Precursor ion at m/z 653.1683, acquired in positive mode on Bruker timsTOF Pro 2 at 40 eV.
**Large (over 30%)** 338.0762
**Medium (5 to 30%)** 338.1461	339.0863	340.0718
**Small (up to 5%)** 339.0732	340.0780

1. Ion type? [2M+Na]+
2. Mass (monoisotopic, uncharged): 315.0887
3. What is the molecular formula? C15H14ClN5O
4. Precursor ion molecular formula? C30H28Cl2N10NaO2+
